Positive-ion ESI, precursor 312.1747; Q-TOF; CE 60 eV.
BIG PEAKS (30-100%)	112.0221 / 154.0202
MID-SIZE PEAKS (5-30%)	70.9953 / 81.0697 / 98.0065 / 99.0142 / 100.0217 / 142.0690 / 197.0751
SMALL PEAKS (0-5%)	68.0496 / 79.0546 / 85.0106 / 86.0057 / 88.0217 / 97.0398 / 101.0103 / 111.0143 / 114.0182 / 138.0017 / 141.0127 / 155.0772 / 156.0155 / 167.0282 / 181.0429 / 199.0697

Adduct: [M+H]+
Mass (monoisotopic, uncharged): 311.1667
So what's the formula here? C15H25N3O2S
Label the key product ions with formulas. 197.0751 C9H13N2OS+, 154.0202 C6H6N2OS+, 142.0690 C7H12NS+, 112.0221 C5H6NS+, 100.0217 C4H6NS+, 99.0142 C4H5NS+, 98.0065 C4H4NS+, 81.0697 C6H9+
Candidate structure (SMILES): n1cc(CNC(=O)NCC2CCC(O)C2)sc1CC(C)C
Title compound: 1-[(3-hydroxycyclopentyl)methyl]-3-{[2-(2-methylpropyl)-1,3-thiazol-5-yl]methyl}urea
